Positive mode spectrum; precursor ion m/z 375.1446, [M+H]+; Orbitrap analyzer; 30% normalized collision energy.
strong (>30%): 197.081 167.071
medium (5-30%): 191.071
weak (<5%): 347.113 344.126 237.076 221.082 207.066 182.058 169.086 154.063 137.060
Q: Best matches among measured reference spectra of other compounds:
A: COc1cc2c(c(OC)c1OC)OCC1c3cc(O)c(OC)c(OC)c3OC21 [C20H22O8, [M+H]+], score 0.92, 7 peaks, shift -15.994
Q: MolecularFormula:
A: C20H22O7
Q: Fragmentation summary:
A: 197.081 C10H13O4+, 191.071 C11H11O3+, 167.071 C9H11O3+
Q: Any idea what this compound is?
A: 2,3,8,9,10-pentamethoxy-6a,11a-dihydro-6H-[1]benzofuro[3,2-c]chromene
Q: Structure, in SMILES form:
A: COc1cc2c(cc1OC)C1Oc3c(cc(OC)c(OC)c3OC)C1CO2
